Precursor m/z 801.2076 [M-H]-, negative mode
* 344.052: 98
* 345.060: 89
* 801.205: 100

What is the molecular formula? C34H42O22
Seeing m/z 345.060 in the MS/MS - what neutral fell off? C17H28O14
Assigned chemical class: Phenylpropanoids and polyketides > Flavonoids > Flavonoid glycosides
Identify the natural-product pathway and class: Shikimates and Phenylpropanoids / Flavonoids
Substance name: 3-O-[b-D-Apiofuranosyl-(1-2)-[b-D-glucopyranosyl-(
Propose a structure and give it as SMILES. COc1cc(-c2oc3cc(O)c(OC)c(O)c3c(=O)c2OC2OC(COC3OC(CO)C(O)C(O)C3O)C(O)C(O)C2OC2OCC(O)(CO)C2O)ccc1O
What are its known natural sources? Spinacia oleracea
MS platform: Orbitrap ID-X
Which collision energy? NCE 20%
